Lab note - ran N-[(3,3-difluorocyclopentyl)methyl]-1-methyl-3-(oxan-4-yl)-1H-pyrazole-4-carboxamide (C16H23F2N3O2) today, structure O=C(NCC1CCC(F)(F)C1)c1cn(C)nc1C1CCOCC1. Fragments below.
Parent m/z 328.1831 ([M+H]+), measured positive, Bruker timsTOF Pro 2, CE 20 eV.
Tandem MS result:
big peaks:
193.098 [C10H13N2O2+] / 328.184 [C16H24F2N3O2+]
mid-size peaks:
147.092 [C9H11N2+] / 310.173 [C16H22F2N3O+] / 165.103
small peaks:
298.173 [C15H22F2N3O+] / 175.088 / 290.167
